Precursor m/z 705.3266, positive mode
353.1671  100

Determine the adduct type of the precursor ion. [2M+H]+
Exact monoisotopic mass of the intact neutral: 352.1587
What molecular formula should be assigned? C21H21FN2O2
Instrument: Bruker timsTOF Pro 2
Which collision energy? 40 eV
Collision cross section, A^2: 253.1
